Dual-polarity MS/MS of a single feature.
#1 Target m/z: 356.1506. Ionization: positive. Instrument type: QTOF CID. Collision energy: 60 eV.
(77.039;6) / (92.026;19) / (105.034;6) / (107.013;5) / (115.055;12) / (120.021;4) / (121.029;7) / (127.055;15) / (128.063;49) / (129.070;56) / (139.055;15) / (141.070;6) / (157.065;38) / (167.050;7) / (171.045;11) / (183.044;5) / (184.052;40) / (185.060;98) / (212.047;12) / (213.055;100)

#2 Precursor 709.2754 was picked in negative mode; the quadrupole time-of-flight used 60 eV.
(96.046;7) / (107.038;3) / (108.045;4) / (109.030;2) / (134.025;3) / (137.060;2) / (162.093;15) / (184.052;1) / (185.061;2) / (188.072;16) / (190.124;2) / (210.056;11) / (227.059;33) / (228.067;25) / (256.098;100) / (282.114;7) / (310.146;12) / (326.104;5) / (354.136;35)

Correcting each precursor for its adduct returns 355.1433 from 356.1506 as [M+H]+, 355.1413 from 709.2754 as [2M-H]-.
Question: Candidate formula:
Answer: C20H21NO5
Question: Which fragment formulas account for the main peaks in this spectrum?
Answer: from the [M+H]+ precursor, 213.055 C13H9O3+, 185.060 C12H9O2+, 184.052 C12H8O2+, 157.065 C11H9O+, 92.026 C6H4O+
Question: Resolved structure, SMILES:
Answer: OC(=O)C1CCN(C(=O)c2ccccc2Oc2ccccc2OCC)C1
